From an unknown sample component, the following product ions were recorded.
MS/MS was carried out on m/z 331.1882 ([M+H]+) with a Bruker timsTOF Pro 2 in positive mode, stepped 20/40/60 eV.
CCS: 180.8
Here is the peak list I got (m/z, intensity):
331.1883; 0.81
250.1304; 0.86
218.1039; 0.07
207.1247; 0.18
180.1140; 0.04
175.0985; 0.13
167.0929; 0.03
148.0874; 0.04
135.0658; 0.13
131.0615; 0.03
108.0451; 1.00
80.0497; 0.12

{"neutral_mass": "330.1804", "precursor_ion": "C16H23N6O2+", "fragments": "250.1304 C11H16N5O2+, 207.1247 C10H15N4O+, 108.0451 C6H6NO+", "formula": "C16H22N6O2", "rdbe": "9", "groups": "amide, methoxy, aniline nitrogen, pyrrolidine, pyrimidine", "name": "N-{[(2R,4R)-1-(6-aminopyrimidin-4-yl)-4-methoxypyrrolidin-2-yl]methyl}-1-methyl-1H-pyrrole-2-carboxamide", "smiles": "COC1CC(CNC(=O)c2cccn2C)N(c2cc(N)ncn2)C1"}
